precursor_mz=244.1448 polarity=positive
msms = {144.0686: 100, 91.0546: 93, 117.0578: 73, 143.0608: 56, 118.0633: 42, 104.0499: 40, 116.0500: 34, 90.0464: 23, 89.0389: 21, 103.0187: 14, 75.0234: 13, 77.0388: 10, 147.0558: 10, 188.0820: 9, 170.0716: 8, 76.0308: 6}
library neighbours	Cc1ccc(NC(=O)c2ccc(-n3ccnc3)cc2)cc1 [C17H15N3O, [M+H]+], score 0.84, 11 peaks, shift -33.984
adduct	[M+H]+
candidate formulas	C14H17N3O (+1.5 ppm), C11H18FN3O2 (-3.2 ppm), C7H14FN9 (+7.8 ppm); 8 CHNOPSFCl formulas within 10 ppm
formula	C14H17N3O
groups	amide, benzene ring, imidazole
name	N-(butan-2-yl)-4-(1H-imidazol-1-yl)benzamide
smiles	CCC(C)NC(=O)c1ccc(-n2ccnc2)cc1
instrument	Bruker timsTOF Pro 2
collision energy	60 eV
ccs	168.3
